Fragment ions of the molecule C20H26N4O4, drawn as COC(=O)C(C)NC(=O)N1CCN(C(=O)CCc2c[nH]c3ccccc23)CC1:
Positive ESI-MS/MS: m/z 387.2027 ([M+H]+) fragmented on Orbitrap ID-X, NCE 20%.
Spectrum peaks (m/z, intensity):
87.092 100
130.065 11
158.060 6
198.091 17
216.134 7
258.160 39
284.139 16
387.202 8
